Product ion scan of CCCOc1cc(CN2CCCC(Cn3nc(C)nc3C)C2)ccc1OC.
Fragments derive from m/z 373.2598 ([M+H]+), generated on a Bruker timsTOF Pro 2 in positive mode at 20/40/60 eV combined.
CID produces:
91.0549 : 0.03 = C7H7+, 94.0439 : 0.03, 112.0888 : 0.05 = C5H10N3+, 122.0359 : 0.11, 137.0598 : 0.72 = C8H9O2+, 174.1290 : 0.03 = C12H16N+, 179.1072 : 1.00 = C11H15O2+, 276.1952 : 0.13 = C17H26NO2+, 373.2612 : 0.38 = C21H33N4O2+
Ion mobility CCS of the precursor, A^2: 254.3
